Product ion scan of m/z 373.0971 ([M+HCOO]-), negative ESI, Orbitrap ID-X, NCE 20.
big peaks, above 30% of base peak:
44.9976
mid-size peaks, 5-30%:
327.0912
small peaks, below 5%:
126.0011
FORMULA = C16H16N4O2S
RDBE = 11
GROUPS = amide, methoxy, benzene ring, thiophene
SMILES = COc1ccc(Cn2cc(CNC(=O)c3cccs3)nn2)cc1
